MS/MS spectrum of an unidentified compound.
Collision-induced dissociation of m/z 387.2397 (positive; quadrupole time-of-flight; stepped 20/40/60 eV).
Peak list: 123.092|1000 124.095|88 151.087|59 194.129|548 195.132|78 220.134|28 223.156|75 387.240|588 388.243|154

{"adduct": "[M+H]+", "formula": "C21H30N4O3", "smiles": "COc1cc2c(cc1OC)CN(CCNC(=O)Cc1c(C)nn(C)c1C)CC2"}
